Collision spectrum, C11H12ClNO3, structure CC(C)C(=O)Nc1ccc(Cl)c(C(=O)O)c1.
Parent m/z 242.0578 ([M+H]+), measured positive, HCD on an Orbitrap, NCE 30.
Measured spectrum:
**intense [>30%]** 224.0475 [C11H11ClNO2+]
**moderate [5-30%]** 41.0386 [C3H5+]; 43.0543 [C3H7+]; 128.0262 [C6H7ClN+]; 154.0055 [C7H5ClNO+]; 196.0525 [C10H11ClNO+]
**faint [<5%]** 71.0491 [C4H7O+]; 93.0573 [C6H7N+]; 154.9895 [C7H4ClO2+]; 172.0163 [C7H7ClNO2+]
